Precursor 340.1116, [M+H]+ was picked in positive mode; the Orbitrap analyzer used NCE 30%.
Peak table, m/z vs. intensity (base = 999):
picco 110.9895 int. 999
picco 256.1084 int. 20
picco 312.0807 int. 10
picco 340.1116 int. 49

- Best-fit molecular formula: C18H17N3O2S
- Which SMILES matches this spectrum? Cc1noc(C2CN(C(=O)c3cccs3)CC2c2ccccc2)n1
